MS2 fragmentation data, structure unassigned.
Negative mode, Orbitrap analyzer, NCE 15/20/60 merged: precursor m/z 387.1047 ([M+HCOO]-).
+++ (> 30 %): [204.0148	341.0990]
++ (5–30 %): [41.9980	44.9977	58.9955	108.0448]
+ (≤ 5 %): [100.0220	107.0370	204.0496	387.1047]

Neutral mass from [M+HCOO]-: 387.1047 - 44.9982 = 342.1065 Da.
We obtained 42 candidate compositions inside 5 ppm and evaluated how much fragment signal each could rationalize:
C15H22N2O3S2 -2.0 ppm, 99%
C13H16F2N6OS -2.7 ppm, 100%
C15H14N6O4 -3.4 ppm, 96%
C15H20ClFN4S -4.8 ppm, 100%
Equal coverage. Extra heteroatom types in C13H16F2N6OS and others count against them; C15H22N2O3S2 stands (-2.0 ppm, RDBE 6).
Diagnostic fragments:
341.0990 C15H21N2O3S2-, loss of formic acid from the adduct (CH2O2)
204.0148 C7H10NO2S2-, loss of C9H13NO3
108.0448 C6H6NO-, loss of C10H17NO4S2
58.9955 C2H3S-, loss of C14H20N2O5S
41.9980 CNO-, loss of C15H23NO4S2; cyanate
Candidate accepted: C1CSCC(O)(CNC(=O)Nc2ccccc2OCC)CS1, C15H22N2O3S2.
